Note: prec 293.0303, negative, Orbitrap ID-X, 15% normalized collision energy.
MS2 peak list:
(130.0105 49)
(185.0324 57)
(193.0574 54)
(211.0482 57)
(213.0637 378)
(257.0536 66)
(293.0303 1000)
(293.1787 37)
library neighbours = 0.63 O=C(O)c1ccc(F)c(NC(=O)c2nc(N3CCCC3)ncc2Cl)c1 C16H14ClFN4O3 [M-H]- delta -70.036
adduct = [M-H]-
neutral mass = 294.0383
formula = C11H10ClF3N2O2
neutral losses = ClH (hydrogen chloride) to 257.0536
name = 1-[3-chloro-5-(trifluoromethyl)pyridin-2-yl]-pyrrolidine-2-carboxylic acid
smiles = C(F)(F)(F)c1cnc(N2CCCC2C(=O)O)c(Cl)c1
